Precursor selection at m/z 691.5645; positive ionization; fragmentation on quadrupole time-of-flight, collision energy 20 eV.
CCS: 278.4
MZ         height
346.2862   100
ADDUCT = [2M+H]+
NEUTRAL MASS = 345.2780
FORMULA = C21H35N3O
RDBE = 6
